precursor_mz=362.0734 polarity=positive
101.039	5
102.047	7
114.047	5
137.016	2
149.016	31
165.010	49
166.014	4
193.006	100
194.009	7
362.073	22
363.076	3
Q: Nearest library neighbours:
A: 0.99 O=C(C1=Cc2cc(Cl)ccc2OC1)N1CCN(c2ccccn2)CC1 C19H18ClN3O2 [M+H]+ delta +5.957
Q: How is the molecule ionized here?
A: [M+H]+
Q: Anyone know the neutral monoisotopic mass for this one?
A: 361.0652
Q: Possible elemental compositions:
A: C16H21Cl2NO2S (-2.4 ppm), C17H16ClN3O2S (+2.6 ppm), C13H6F3N9O (+3.8 ppm), C18H8F5N3 (+6.3 ppm), C18H17ClNO3P (+7.4 ppm); 122 CHNOPSFCl formulas within 10 ppm
Q: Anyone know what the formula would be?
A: C17H16ClN3O2S
Q: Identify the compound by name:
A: 1-(6-chloro-2H-chromene-3-carbonyl)-4-(1,3-thiazol-2-yl)piperazine
Q: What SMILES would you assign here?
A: O=C(C1=Cc2cc(Cl)ccc2OC1)N1CCN(c2nccs2)CC1
Q: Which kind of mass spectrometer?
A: Bruker timsTOF Pro 2
Q: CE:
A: stepped 20/40/60 eV
Q: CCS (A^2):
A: 188.9
